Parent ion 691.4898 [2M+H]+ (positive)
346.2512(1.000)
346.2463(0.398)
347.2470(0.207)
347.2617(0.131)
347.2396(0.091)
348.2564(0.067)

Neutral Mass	345.2416
Formula	C20H31N3O2
Instrument	Bruker timsTOF Pro 2
Collision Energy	20 eV
Ccs	259.5
